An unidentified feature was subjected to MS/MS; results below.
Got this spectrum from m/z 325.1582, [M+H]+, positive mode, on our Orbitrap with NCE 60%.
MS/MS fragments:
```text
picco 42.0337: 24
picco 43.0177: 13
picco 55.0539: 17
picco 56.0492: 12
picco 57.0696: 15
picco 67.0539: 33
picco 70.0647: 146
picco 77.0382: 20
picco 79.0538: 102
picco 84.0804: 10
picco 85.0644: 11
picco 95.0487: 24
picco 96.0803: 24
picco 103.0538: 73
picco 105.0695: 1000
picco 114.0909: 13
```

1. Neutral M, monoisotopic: 324.1508
2. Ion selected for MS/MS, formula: C16H25N2O3S+
3. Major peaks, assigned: 105.0695 C8H9+; 79.0538 C6H7+; 70.0647 C4H8N+
4. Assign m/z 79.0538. C6H7+
5. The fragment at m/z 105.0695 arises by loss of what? C8H16N2O3S
6. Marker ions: 77.0382 = phenyl
7. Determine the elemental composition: C16H24N2O3S
8. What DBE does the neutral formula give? 6
9. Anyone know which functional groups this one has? tertiary amine, sulfonamide, benzene ring
10. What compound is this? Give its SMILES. C1CC(N2CC(NS(=O)(=O)CCc3ccccc3)C2)CCO1
